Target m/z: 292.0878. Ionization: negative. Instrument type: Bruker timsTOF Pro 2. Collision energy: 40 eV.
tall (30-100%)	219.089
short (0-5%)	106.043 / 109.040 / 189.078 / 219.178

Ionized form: [M-H]-
Determine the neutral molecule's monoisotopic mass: 293.0946
Formula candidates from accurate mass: C12H15N5O2S (+1.5 ppm), C11H20ClN3O2S (-4.8 ppm), C13H16N3O3P (+7.3 ppm), C14H13F2N3O2 (-8.6 ppm), C6H15ClF3N7O (-9.5 ppm); 35 CHNOPSFCl formulas within 10 ppm
Determine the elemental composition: C12H15N5O2S
What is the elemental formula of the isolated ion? C12H14N5O2S-
double_bond_equivalents: 8
Which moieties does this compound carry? amide; pyrazole
Propose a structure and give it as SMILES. n1nc(C)sc1NC(=O)C1CCOC1c1cnn(C)c1
Q: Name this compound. (2S,3S)-N-(5-methyl-1,3,4-thiadiazol-2-yl)-2-(1-methyl-1H-pyrazol-4-yl)oxolane-3-carboxamide
